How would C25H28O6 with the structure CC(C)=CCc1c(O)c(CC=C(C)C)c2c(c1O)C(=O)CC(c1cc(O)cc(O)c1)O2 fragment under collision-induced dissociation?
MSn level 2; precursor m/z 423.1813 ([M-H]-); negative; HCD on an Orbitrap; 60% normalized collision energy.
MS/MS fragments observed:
175.003	3
135.045	100
134.037	2
133.066	14
109.029	2
65.003	8
